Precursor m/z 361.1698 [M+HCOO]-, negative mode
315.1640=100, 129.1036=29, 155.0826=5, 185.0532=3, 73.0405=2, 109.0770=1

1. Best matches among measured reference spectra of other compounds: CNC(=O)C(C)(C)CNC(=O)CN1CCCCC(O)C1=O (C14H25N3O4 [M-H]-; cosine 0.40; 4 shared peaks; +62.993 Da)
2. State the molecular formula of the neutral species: C14H22F2N4O2
3. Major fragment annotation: 315.1640 C14H21F2N4O2-; 185.0532 C8H7F2N2O-; 155.0826 C7H11N2O2-; 129.1036 C6H13N2O-
4. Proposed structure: Cc1nn(C(F)F)c(C)c1CC(=O)NCC(=O)NC(C)(C)C
5. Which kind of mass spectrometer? Bruker timsTOF Pro 2
6. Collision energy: 20/40/60 eV combined
7. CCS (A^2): 183.1
